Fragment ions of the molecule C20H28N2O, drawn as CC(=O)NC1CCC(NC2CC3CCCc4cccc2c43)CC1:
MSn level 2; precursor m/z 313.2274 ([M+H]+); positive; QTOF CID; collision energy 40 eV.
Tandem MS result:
```
> 157.102|100
> 129.070|26
> 140.108|8
> 115.055|6
> 142.079|6
> 81.070|3
> 98.097|3
```
